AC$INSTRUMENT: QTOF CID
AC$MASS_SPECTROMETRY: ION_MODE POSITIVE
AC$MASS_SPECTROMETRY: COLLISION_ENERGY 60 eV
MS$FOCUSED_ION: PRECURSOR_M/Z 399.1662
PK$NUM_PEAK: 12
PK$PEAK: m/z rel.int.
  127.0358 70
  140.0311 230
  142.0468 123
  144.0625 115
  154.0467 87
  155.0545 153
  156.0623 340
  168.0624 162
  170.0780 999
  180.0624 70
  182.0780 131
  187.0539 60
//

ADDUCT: [M+H]+
FORMULA: C18H24F2N4O2S
SMILES: CC(C)Cn1cnc(S(=O)(=O)N2CCCN(c3ccc(F)c(F)c3)CC2)c1
